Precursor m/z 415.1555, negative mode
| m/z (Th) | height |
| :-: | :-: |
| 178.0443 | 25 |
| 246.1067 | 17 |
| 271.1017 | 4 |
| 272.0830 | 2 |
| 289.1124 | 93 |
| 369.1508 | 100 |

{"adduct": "[M+HCOO]-", "neutral_mass": "370.1576", "candidate_formulas": "C18H22N6OS (-0.8 ppm), C25H22O3 (+1.1 ppm), C14H25ClF2N4O3 (-2.8 ppm), C14H24F2N2O7 (+5.8 ppm); 82 CHNOPSFCl formulas within 10 ppm", "formula": "C18H22N6OS", "fragments": "369.1508 C18H21N6OS-; 289.1124 C14H17N4OS-; 178.0443 C8H8N3S-", "name": "1-{5,6-dimethylthieno[2,3-d]pyrimidin-4-yl}-N-[(1H-imidazol-4-yl)methyl]piperidine-4-carboxamide", "smiles": "Cc1sc2ncnc(N3CCC(C(=O)NCc4c[nH]cn4)CC3)c2c1C", "instrument": "Bruker timsTOF Pro 2", "collision_energy": "20/40/60 eV combined", "ccs": "273.2"}
